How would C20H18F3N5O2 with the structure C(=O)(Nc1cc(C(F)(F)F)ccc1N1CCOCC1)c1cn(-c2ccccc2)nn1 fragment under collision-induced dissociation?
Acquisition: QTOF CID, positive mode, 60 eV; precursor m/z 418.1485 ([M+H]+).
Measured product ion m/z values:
(77.039 0.55) "C6H5+" / (106.066 0.79) / (116.050 0.35) / (117.057 0.27) / (187.048 0.63) "C8H6F3N2+" / (199.048 1.00) "C9H6F3N2+" / (213.064 0.80) "C10H8F3N2+" / (225.063 0.37) "C11H8F3N2+"
